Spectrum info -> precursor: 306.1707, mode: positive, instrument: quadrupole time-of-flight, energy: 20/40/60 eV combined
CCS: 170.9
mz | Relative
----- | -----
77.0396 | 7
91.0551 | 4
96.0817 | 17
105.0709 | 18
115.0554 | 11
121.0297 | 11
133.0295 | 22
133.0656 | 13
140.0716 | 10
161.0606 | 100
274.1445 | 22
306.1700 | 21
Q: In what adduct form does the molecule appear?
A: [M+H]+
Q: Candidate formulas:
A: C17H23NO4 (+2.3 ppm), C15H25F2NOS (+3.1 ppm), C15H28FNS2 (-4.2 ppm), C8H22F3N7S (+8.1 ppm); 18 CHNOPSFCl formulas within 10 ppm
Q: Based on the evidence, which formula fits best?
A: C17H23NO4
Q: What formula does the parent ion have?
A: C17H24NO4+
Q: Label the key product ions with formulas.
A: 274.1445 C16H20NO3+; 161.0606 C10H9O2+; 133.0295 C8H5O2+
Q: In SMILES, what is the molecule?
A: C=CCOc1ccccc1C(=O)N1CCC(CO)(OC)CC1
